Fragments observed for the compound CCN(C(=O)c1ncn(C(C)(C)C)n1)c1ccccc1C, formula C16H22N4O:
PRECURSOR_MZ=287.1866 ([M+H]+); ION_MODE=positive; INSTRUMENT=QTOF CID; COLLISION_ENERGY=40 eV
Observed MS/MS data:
strong (>30%): 134.061 162.092 96.020
medium (5-30%): 136.113 120.082 231.125 135.105 106.066 91.055 108.082 185.084 107.074 134.098
weak (<5%): 116.050 203.094 213.114
Collision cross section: 164.4
